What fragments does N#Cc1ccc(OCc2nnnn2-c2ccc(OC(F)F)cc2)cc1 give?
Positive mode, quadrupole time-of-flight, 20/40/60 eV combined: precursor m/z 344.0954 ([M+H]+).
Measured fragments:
dominant (> 30 %) at m/z 198.0605	148.0625	147.0562.
intermediate (5–30 %) at m/z 197.0527	132.0448 [C8H6NO+]	131.0608	130.0406	120.0450	119.0617	104.0503	102.0343 [C7H4N+]	75.0238.
minor (≤ 5 %) at m/z 301.0773	106.0309	78.0351	77.0390 [C6H5+].
